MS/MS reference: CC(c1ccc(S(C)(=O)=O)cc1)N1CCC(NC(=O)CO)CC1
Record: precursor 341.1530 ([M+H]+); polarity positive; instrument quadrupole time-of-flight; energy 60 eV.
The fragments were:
<pre>
121.066 [999]
103.055 [587] C8H7+
77.040 [501] C6H5+
91.055 [454] C7H7+
93.071 [363] C7H9+
84.082 [175] C5H10N+
82.066 [27] C5H8N+
</pre>
Ion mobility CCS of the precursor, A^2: 186.0
